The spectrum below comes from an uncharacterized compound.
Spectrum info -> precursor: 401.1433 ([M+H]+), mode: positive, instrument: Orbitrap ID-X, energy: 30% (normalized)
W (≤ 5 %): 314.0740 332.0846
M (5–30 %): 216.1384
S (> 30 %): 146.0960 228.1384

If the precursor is [M+H]+, then M = 401.1433 - 1.0073 = 400.1360 Da.
Of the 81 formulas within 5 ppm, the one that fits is C22H22ClFN2O2 (+1.6 ppm, RDBE 12).
With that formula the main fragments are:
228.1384 C15H18NO+, loss of C7H5ClFNO
216.1384 C14H18NO+, loss of C8H5ClFNO
146.0960 C10H12N+, loss of C12H11ClFNO2
Fragment-to-structure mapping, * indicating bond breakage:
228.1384 *Cc1ccc2c(c1)CCCN2C(=O)C1CCC1
216.1384 *c1ccc2c(c1)CCCN2C(=O)C1CCC1
146.0960 *Cc1ccc2c(c1)CCCN2*
Assigned: 2-CHLORO-N-[(1-CYCLOBUTANECARBONYL-1,2,3,4-TETRAHYDROQUINOLIN-6-YL)METHYL]-5-FLUOROBENZAMIDE / C22H22ClFN2O2 / O=C(NCc1ccc2c(c1)CCCN2C(=O)C1CCC1)c1cc(F)ccc1Cl
